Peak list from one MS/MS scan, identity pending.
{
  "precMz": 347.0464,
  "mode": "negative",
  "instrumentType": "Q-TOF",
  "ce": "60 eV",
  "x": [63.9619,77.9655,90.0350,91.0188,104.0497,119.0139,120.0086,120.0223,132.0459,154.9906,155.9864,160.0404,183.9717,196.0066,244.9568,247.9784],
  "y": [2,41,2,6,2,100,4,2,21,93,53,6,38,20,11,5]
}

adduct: [M-H]-
formula: C13H17ClN2O5S
smiles: CC(C)(CC(N)=O)NS(=O)(=O)c1cc2c(cc1Cl)OCCO2
